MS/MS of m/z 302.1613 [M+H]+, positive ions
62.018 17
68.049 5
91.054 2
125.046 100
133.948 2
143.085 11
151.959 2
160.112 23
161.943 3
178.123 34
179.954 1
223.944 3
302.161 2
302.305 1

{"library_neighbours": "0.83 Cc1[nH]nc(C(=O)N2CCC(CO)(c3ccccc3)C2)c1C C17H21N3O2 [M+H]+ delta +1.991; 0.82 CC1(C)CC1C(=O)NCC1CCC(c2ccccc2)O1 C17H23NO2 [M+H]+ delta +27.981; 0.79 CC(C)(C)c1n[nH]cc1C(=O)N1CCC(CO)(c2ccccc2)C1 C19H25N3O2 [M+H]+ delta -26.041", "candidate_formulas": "C15H19N5O2 (+0.5 ppm), C15H27NOS2 (+2.0 ppm), C12H23ClF3N3 (+2.5 ppm), C9H25Cl2N7 (-2.7 ppm), C13H24N3O3P (-5.0 ppm); 12 CHNOPSFCl formulas within 5 ppm", "formula": "C15H19N5O2", "precursor_ion": "C15H20N5O2+", "smiles": "C(c1ccccc1)C1CN(C(=O)Nc2cnnn2C)CC1O", "instrument": "Orbitrap ID-X", "collision_energy": "30% (normalized)"}
